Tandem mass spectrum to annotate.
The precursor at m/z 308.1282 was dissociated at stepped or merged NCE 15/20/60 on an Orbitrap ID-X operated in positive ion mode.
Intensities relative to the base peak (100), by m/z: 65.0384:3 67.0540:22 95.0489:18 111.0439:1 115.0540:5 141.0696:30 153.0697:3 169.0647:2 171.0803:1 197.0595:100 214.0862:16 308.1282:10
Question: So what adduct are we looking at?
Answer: [M+H]+
Question: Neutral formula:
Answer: C19H17NO3
Question: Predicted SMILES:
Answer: C(CNC(=O)c1ccc(Oc2ccccc2)cc1)c1ccoc1
